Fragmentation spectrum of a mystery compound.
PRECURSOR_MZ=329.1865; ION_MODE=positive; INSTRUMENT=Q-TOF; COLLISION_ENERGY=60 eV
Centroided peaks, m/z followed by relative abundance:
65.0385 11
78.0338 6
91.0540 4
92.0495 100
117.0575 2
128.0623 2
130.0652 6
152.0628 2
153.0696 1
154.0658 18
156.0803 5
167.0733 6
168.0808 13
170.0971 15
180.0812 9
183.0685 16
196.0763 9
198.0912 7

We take [M+H]+, so the intact neutral weighs 329.1865 - 1.0073 = 328.1792 Da.
Mass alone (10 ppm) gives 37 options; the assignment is C19H24N2O3, error +1.6 ppm, RDBE 9.
Fragment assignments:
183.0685 C12H9NO+, loss of C7H16NO2
170.0971 C12H12N+, loss of C7H13NO3
168.0808 C12H10N+, loss of C7H15NO3
154.0658 C11H8N+, loss of C8H17NO3
92.0495 C6H6N+, loss of C13H19NO3
Substructures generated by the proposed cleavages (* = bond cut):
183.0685 *c1ccccc1OCc1ccccn1
92.0495 *Cc1ccccn1
Result: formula C19H24N2O3, SMILES OC1(CNCc2ccccc2OCc2ccccn2)CCOCC1
